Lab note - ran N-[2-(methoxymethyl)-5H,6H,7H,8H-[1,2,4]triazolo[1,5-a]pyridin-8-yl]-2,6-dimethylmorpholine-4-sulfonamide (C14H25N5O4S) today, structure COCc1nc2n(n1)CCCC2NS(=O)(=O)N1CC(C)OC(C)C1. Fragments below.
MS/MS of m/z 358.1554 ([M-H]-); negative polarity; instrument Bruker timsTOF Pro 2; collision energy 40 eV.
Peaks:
data <- data.frame(mz_array = c(358.156, 193.066, 112.053, 80.026, 77.966, 64.971, 63.963),
  intensity_array = c(173, 164, 1000, 106, 46, 35, 111),
  ion = c("C14H24N5O4S-", NA, "C4H6N3O-", "C3H2N3-", "NO2S-", "HO2S-", "O2S-"))
